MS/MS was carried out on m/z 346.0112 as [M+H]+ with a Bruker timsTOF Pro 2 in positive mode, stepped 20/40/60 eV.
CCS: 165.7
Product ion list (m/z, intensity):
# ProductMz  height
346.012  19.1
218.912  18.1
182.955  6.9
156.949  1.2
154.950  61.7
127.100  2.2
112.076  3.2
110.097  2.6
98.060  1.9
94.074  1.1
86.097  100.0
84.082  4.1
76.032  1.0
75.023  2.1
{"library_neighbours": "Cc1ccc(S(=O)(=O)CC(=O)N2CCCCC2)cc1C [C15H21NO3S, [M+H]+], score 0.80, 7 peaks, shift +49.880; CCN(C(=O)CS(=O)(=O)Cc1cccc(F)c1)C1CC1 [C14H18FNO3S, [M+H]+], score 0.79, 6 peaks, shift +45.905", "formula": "C13H16BrNO3S", "name": "2-(4-bromobenzenesulfonyl)-N-cyclopropyl-N-ethylacetamide", "smiles": "CCN(C(=O)CS(=O)(=O)c1ccc(Br)cc1)C1CC1"}
